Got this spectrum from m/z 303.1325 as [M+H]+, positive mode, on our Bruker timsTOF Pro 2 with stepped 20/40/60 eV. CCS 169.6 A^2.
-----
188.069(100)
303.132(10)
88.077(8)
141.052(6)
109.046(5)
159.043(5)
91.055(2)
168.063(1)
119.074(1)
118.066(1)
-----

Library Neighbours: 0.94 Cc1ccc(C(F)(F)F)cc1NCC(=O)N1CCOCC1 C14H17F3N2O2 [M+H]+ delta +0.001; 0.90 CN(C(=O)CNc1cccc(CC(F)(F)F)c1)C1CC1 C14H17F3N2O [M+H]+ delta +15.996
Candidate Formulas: C15H21F2O2P (+1.7 ppm), C14H17F3N2O2 (+3.3 ppm), C14H20F2N2OS (-4.0 ppm), C11H24ClFN2O2S (+7.0 ppm); 39 CHNOPSFCl formulas within 10 ppm
Formula: C14H17F3N2O2
Fragments: 188.069 C9H9F3N+, 159.043 C8H6F3+, 88.077 C4H10NO+
Rdbe: 6
Groups: amide; aniline nitrogen; benzene ring; morpholine; trifluoromethyl
Smiles: Cc1ccc(NCC(=O)N2CCOCC2)cc1C(F)(F)F
